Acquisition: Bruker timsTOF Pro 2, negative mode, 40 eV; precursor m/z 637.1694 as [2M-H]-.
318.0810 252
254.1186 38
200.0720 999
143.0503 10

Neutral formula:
C16H17NO4S
Structural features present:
amide, sulfone, phenol, benzene ring
Enter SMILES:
CN(C(=O)c1cc2ccccc2cc1O)C1CCS(=O)(=O)C1
